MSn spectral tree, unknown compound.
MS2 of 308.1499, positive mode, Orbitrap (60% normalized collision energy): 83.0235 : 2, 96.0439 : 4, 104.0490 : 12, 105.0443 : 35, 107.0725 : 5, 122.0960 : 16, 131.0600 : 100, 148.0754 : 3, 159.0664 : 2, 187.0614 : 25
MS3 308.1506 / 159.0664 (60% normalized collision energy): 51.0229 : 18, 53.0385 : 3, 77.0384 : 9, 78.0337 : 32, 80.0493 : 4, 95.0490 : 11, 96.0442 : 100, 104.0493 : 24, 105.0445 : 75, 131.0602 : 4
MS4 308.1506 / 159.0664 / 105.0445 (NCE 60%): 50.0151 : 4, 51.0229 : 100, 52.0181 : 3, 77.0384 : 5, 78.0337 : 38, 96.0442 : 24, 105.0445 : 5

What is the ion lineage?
C17H18N5O+, minus C9H11NO gives C8H7N4+, minus C2H2N2 gives C6H5N2+
adduct: [M+H]+
formula: C17H17N5O
smiles: Cc1cc(C)cc(NC(=O)Cc2nc(-c3ccccn3)n[nH]2)c1
name: N~1~-(3,5-DIMETHYLPHENYL)-2-[3-(2-PYRIDYL)-1H-1,2,4-TRIAZOL-5-YL]ACETAMIDE
